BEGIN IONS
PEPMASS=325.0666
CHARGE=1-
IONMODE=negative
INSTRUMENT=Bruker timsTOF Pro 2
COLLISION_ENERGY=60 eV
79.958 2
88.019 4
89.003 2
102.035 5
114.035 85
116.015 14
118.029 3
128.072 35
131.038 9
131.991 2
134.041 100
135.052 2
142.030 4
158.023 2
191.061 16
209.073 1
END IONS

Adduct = [M-H]-
Formula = C14H15FN2O4S
Smiles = CC1CCC(C(=O)O)N1S(=O)(=O)Cc1cc(C#N)ccc1F
Name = rac-(2R,5R)-1-[(5-cyano-2-fluorophenyl)methanesulfonyl]-5-methylpyrrolidine-2-carboxylic acid
